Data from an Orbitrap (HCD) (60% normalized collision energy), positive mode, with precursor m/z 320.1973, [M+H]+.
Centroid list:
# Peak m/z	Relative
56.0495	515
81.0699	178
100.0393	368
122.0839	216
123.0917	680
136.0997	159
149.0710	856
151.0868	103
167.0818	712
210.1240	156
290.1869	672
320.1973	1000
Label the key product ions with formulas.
290.1869 C16H24N3O2+; 149.0710 C8H9N2O+; 123.0917 C7H11N2+; 100.0393 C4H6NO2+; 56.0495 C3H6N+
Mass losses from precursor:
CH2O (formaldehyde) to 290.1869
Formula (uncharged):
C17H25N3O3
What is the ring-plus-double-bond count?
7
Canonical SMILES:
O=C(c1cnc2n1CCCC2)N1CCOC2(CCOCC2)CC1
